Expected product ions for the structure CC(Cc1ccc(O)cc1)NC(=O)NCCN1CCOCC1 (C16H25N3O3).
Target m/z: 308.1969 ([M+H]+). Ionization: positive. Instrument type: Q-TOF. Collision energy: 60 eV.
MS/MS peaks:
(107.050, 100) = C7H7O+,
(114.092, 36) = C6H12NO+,
(87.056, 26) = C3H7N2O+,
(70.066, 11) = C4H8N+,
(77.039, 11) = C6H5+,
(84.081, 5) = C5H10N+,
(79.055, 5) = C6H7+,
(88.076, 3) = C4H10NO+,
(135.080, 3) = C9H11O+,
(157.098, 3) = C7H13N2O2+
